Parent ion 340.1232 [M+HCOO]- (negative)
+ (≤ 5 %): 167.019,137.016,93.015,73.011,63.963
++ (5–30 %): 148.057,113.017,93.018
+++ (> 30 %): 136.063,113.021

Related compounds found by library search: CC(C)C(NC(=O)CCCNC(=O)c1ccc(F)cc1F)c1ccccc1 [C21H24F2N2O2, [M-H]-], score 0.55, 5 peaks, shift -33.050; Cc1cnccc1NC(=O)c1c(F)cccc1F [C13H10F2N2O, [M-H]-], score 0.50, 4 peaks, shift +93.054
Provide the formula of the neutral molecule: C13H15F2N5O
Major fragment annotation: 148.057 C9H7FN-; 136.063 C5H6N5-; 113.021 C6H3F2-
rdbe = 8
Tentative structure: CC(NC(=O)NCc1ncnn1C)c1ccc(F)cc1F
Substance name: 1-[1-(2,4-difluorophenyl)ethyl]-3-[(1-methyl-1H-1,2,4-triazol-5-yl)methyl]urea
Instrument: Bruker timsTOF Pro 2
Energy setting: 40 eV
Collision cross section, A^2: 175.4
